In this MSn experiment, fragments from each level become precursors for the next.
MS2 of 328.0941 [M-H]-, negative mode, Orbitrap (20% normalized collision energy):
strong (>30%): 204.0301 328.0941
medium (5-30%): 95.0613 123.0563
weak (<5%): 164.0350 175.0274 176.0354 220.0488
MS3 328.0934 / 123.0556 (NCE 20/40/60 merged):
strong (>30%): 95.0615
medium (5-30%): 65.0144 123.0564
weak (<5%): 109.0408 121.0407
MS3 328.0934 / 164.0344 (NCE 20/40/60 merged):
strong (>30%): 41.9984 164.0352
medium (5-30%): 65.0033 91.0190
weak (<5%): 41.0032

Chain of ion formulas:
C16H14N3O5-, minus C10H7NO4 gives C6H7N2O-
C16H14N3O5-, minus C8H8N2O2 gives C8H6NO3-
FORMULA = C16H15N3O5
SMILES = CC(=NNC(=O)CNC(=O)c1ccc2c(c1)OCO2)c1ccco1
NAME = N-(2-{2-[1-(2-furyl)ethylidene]hydrazino}-2-oxoethyl)-1,3-benzodioxole-5-carboxamide
